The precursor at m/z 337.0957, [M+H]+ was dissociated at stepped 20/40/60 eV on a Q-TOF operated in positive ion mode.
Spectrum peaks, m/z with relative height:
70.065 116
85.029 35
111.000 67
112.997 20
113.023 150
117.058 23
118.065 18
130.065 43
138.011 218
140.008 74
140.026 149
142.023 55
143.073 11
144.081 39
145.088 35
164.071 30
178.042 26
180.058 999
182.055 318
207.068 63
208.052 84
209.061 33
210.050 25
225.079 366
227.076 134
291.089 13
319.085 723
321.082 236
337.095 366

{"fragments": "319.085 C16H16ClN2O3+, 225.079 C11H14ClN2O+, 180.058 C10H11ClN+, 138.011 C7H5ClN+, 113.023 C5H5O3+", "neutral_losses": "H2O (water) to 319.085", "formula": "C16H17ClN2O4", "rdbe": "9", "smiles": "O=C(O)C1CC1C(=O)NC1CCCN(c2ccccc2Cl)C1=O"}
